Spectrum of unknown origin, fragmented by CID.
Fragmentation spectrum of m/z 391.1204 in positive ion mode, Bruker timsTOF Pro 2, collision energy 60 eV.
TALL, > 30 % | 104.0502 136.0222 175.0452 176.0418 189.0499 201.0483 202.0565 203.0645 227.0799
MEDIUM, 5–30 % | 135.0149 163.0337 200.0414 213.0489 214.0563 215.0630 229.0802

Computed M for [M+H]+: 391.1204 - 1.0073 = 390.1131
Mass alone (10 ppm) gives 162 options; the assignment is C19H17F3N4S, error +1.3 ppm, RDBE 12.
Explained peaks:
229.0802 C13H13N2S+, loss of C6H5F3N2
227.0799 C11H10F3N2+, loss of C8H8N2S
203.0645 C11H11N2S+, loss of C8H7F3N2
201.0483 C11H9N2S+, loss of C8H9F3N2
163.0337 C8H7N2S+, loss of C11H11F3N2
136.0222 C7H6NS+, loss of C12H12F3N3
104.0502 C7H6N+, loss of C12H12F3N3S
These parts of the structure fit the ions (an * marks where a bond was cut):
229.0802 *CCC(CC*)c1nc(-c2ccncc2)cs1
227.0799 *C1CCN(c2cc(C(F)(F)F)ccn2)CC1
163.0337 *c1nc(-c2ccncc2)cs1
Record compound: 2-{4-[4-(pyridin-4-yl)-1,3-thiazol-2-yl]piperidin-1-yl}-4-(trifluoromethyl)pyridine [C19H17F3N4S] n1c(-c2ccncc2)csc1C1CCN(c2cc(C(F)(F)F)ccn2)CC1
Closely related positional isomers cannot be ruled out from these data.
